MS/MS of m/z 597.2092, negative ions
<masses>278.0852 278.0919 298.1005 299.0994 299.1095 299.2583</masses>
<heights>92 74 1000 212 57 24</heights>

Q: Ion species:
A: [2M-H]-
Q: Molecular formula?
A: C16H14FN3O2
Q: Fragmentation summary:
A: 278.0919 C16H12N3O2-
Q: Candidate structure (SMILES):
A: CN(Cc1nc2ccccc2[nH]1)C(=O)c1ccc(O)cc1F
Q: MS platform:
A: Bruker timsTOF Pro 2
Q: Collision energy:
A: 20 eV
Q: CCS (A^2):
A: 268.3
